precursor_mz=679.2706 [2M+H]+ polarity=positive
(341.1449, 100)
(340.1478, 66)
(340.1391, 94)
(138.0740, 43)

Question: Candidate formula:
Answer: C17H17N5O3
Question: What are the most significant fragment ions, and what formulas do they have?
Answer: 340.1391 C17H18N5O3+
Question: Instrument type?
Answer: Bruker timsTOF Pro 2
Question: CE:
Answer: 20 eV
